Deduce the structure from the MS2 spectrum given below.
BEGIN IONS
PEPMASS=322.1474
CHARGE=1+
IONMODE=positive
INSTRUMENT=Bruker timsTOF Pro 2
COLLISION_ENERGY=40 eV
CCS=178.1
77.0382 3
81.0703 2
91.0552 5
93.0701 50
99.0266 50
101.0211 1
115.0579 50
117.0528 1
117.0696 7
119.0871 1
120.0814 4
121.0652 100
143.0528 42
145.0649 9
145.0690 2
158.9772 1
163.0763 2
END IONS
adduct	[M+H]+
formula	C17H23NO3S
smiles	Cc1ccccc1C(CC(=O)O)NC(=O)CC1CCSCC1
name	3-(2-methylphenyl)-3-[2-(thian-4-yl)acetamido]propanoic acid
